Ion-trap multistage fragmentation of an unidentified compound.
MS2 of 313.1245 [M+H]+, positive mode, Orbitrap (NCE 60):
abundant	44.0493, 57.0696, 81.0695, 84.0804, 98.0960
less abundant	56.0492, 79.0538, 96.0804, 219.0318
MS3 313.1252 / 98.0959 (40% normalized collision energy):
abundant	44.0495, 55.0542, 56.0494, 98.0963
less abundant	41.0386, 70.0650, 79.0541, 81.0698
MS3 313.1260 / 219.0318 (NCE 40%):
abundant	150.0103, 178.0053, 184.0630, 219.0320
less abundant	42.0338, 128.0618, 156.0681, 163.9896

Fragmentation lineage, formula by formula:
C11H25N2O4S2+, minus C5H13NO4S2 gives C6H12N+
{"formula": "C11H24N2O4S2", "smiles": "CCCCS(=O)(=O)N1CCCCC1CNS(C)(=O)=O"}
